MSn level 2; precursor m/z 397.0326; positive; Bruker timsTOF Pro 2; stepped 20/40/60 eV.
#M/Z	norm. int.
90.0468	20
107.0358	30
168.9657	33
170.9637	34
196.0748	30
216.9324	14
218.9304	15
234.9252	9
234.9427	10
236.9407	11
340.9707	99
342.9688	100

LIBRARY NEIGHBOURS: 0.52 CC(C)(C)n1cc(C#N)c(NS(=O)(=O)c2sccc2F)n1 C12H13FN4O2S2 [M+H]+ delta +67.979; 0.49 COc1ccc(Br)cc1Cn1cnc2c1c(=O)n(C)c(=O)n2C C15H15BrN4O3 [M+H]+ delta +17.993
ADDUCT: [M+H]+
FORMULA: C15H17BrN4O2S
GROUPS: nitrile; sulfonamide; benzene ring; pyrazole; aryl bromide
SMILES: Cc1ccc(S(=O)(=O)Nc2nn(C(C)(C)C)cc2C#N)c(Br)c1
